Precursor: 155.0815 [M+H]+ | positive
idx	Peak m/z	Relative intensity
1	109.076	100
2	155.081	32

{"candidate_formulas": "C7H10N2O2 (0.0 ppm)", "formula": "C7H10N2O2", "neutral_losses": "CH2O2 (formic acid (or H2O + CO)) to 109.076", "smiles": "Cc1ccnn1C(C)C(=O)O", "instrument": "Orbitrap ID-X", "collision_energy": "20% (normalized)"}
